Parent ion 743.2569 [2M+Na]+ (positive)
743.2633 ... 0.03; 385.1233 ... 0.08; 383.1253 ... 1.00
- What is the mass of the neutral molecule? 360.1353
- Formula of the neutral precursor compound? C18H21ClN4O2
- Instrument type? Bruker timsTOF Pro 2
- Energy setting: 20 eV
- Collision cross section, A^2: 266.8
